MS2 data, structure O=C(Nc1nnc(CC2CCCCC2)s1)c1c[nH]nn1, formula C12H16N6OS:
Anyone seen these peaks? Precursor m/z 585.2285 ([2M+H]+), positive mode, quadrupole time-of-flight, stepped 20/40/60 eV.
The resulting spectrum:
above 30% of base peak: 293.1191 [C12H17N6OS+] | 5-30%: 142.0071 [C4H4N3OS+] / 237.1182 / 265.1125 | below 5%: 114.0124 [C3H4N3S+] / 123.1054 / 181.0806 [C9H13N2S+]
Collision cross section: 244.6
